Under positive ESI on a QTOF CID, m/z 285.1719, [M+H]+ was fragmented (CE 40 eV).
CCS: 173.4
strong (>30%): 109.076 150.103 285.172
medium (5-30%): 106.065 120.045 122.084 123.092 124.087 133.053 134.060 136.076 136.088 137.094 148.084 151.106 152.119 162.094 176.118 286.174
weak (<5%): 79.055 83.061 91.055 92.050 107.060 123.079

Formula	C16H20N4O
Smiles	c1(C)nc(C)cc(N2CCN(c3ccccc3O)CC2)n1
Name	2-[4-(2,6-dimethylpyrimidin-4-yl)piperazin-1-yl]phenol
